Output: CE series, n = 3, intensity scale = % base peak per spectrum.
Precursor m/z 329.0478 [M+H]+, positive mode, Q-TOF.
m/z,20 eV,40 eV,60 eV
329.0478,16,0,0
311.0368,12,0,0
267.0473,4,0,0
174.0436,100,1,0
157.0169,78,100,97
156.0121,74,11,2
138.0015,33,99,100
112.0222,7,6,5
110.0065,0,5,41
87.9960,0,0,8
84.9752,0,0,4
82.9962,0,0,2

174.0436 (C6H9ClN3O+) dominates at low energy and 138.0015 (C6H4NOS+) at high energy.
- What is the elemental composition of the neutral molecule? C12H13ClN4O3S
- Inferred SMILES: C(CNC(=O)c1nn(C)c(C)c1Cl)c1nc(C(=O)O)cs1
